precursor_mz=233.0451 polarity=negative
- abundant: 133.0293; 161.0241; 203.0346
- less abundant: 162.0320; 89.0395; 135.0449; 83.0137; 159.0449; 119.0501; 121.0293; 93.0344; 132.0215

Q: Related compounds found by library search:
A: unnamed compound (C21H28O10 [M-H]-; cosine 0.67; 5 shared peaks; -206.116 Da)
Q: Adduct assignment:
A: [M-H]-
Q: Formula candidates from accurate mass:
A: C7H11ClN4O3 (+1.7 ppm), C12H10O5 (-1.9 ppm), C6H11N4O4P (+2.5 ppm), C5H13ClF2N4S (+2.7 ppm); 8 CHNOPSFCl formulas within 5 ppm
Q: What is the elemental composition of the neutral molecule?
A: C12H10O5
Q: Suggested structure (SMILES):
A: c1c(O)cc(CO)c2cc(C(C)=O)c(=O)oc12
Q: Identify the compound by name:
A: Armillarisin A
Q: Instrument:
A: Orbitrap ID-X
Q: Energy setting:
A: NCE 60%
